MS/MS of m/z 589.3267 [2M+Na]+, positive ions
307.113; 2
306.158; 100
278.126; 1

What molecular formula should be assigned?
C17H21N3O
Elemental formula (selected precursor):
C34H42N6NaO2+
Annotated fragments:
306.158 C17H21N3NaO+
2D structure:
CCC1(CNC(=O)c2c[nH]c(-c3ccccc3)n2)CCC1
MS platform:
Bruker timsTOF Pro 2
Which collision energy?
60 eV
Collision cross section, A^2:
253.3
